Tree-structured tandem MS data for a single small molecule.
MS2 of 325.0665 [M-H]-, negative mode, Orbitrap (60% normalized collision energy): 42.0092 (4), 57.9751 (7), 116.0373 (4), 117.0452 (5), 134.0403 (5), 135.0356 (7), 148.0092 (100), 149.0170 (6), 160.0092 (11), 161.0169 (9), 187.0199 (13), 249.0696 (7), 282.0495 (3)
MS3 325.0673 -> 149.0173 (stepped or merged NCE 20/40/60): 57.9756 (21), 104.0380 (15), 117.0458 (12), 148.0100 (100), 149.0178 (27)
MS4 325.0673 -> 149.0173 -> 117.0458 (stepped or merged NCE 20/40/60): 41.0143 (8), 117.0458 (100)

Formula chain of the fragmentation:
C15H10FN6S- -(C8H5FN4)-> C7H5N2S- -(S)-> C7H5N2-
Elemental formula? C15H11FN6S. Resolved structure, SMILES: Fc1ccc(-n2nnnc2CSc2nc3ccccc3[nH]2)cc1.
